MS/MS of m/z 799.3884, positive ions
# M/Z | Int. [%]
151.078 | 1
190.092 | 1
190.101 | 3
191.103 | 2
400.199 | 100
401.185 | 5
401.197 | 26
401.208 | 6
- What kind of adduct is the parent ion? [2M+H]+
- Candidate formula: C20H25N5O4
- Molecular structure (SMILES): COc1ccc(CNC(=O)NCc2c(C)nc3c(c2C)c(=O)[nH]n3C)cc1OC
- Instrument: Bruker timsTOF Pro 2
- Collision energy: 40 eV
- Collision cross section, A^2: 253.4
